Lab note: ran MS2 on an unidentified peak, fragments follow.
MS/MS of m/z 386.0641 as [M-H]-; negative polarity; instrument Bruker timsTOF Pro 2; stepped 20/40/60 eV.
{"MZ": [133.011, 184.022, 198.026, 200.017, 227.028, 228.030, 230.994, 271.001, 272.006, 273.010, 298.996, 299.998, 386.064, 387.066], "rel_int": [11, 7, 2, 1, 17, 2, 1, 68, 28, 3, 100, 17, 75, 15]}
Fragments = 298.996 C14H7N2O2S2-; 271.001 C13H7N2OS2-; 227.028 C12H7N2OS-
Formula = C18H17N3O3S2
Smiles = O=C(CSc1nc(O)c2c(-c3ccccc3)csc2n1)N1CCOCC1
